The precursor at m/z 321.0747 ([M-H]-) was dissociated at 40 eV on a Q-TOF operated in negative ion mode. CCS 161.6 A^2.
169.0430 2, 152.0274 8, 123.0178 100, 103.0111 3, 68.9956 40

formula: C10H13F3N6OS
smiles: n1oc(C(C)Sc2nnnn2CC(F)(F)F)nc1C(C)C
